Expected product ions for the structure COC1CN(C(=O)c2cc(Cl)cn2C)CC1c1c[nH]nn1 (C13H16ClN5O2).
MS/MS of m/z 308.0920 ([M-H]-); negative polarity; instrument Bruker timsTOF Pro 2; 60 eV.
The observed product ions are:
**30-100%** 114.011 [C5H5ClN-] 94.040 [C4H4N3-] 105.045 [C6H5N2-] 122.036 [C5H4N3O-]
**5-30%** 106.040 [C5H4N3-] 123.043 118.039 [C6H4N3-] 78.034 [C5H4N-] 99.995 [C4H3ClN-] 91.029 [C5H3N2-] 90.034 [C6H4N-] 138.066 [C6H8N3O-]
CCS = 171.4
